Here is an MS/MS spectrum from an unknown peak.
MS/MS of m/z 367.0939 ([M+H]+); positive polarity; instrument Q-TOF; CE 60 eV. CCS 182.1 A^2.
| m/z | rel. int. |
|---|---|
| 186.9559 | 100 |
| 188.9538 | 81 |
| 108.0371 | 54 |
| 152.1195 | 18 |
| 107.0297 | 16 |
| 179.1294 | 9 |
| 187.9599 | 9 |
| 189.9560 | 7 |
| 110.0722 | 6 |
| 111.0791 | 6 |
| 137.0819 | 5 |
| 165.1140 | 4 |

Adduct [M+H]+ -> M = 367.0939 - 1.0073 = 366.0866 Da
Elemental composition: C16H20BrFN4, +3.0 ppm, RDBE 8.
Can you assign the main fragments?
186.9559 C7H5BrF+, loss of C9H16N4
179.1294 C9H15N4+, loss of C7H6BrF
165.1140 C8H13N4+, loss of C8H8BrF
152.1195 C8H14N3+, loss of C8H7BrFN
137.0819 C6H9N4+, loss of C10H12BrF
111.0791 C5H9N3+, loss of C11H12BrFN
110.0722 C5H8N3+, loss of C11H13BrFN
108.0371 C7H5F+, loss of C9H16BrN4
107.0297 C7H4F+, loss of C9H17BrN4
Product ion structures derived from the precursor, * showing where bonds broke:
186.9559 *Cc1ccc(F)c(Br)c1
179.1294 *N1CCn2c(CC(C)C)nnc2C1
108.0371 *Cc1ccc(F)c(*)c1
107.0297 *Cc1ccc(F)c(*)c1
Structure: CC(C)Cc1nnc2n1CCN(Cc1ccc(F)c(Br)c1)C2 (C16H20BrFN4).
